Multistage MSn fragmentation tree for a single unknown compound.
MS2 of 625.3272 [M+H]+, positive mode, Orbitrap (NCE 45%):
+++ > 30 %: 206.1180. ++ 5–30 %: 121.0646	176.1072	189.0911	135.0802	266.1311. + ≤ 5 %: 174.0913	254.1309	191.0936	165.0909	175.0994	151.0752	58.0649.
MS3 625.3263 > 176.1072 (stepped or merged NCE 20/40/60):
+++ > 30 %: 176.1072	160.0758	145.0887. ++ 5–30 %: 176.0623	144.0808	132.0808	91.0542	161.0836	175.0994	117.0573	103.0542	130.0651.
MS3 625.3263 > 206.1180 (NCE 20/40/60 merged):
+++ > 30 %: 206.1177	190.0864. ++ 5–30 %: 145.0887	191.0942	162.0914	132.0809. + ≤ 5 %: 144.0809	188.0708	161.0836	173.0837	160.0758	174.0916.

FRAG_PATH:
C38H45N2O6+ -(C27H31NO5)-> C11H14NO+
C38H45N2O6+ -(C26H29NO4)-> C12H16NO2+
Question: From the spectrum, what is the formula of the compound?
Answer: C38H44N2O6
Question: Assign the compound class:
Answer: Organoheterocyclic compounds > Isoquinolines and derivatives > Benzylisoquinolines
Question: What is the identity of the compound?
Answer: Neferine
Question: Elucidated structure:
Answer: COc1ccc(CC2c3cc(Oc4cc(CC5c6cc(OC)c(OC)cc6CCN5C)ccc4O)c(OC)cc3CCN2C)cc1
Question: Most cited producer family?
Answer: Nelumbonaceae
